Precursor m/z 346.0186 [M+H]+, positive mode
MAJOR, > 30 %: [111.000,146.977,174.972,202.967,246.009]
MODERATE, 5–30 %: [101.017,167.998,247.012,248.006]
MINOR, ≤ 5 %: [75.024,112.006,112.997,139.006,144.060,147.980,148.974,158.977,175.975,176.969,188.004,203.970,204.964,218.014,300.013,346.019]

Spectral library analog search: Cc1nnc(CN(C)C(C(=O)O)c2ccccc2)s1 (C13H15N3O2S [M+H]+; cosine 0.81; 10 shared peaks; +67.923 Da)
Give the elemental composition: C13H13Cl2N3O2S
Assign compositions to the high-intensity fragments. 202.967 C8H5Cl2O2+; 174.972 C7H5Cl2O+; 146.977 C6H5Cl2+; 111.000 C6H4Cl+; 101.017 C3H5N2S+
SMILES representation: Cc1nnc(CN(C)C(C(=O)O)c2ccc(Cl)c(Cl)c2)s1
Instrument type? Bruker timsTOF Pro 2
Collision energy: stepped 20/40/60 eV
CCS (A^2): 174.0
